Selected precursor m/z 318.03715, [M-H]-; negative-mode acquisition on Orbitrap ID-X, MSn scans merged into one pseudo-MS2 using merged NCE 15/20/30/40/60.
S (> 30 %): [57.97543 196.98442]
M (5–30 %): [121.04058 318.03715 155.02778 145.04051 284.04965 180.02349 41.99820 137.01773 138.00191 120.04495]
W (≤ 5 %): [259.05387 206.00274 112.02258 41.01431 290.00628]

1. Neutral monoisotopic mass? 319.0449
2. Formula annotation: C14H13N3O2S2
3. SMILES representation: N(C(=S)NC(=O)c1ccccc1)c1sc(C)cc1C(N)=O
